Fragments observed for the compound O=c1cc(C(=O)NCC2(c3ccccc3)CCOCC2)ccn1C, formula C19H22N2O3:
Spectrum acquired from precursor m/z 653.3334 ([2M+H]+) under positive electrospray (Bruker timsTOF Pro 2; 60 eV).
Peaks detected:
tall: 327.171, 153.066, 136.039 | medium: 91.053, 213.066, 157.103, 145.102
CCS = 257.4
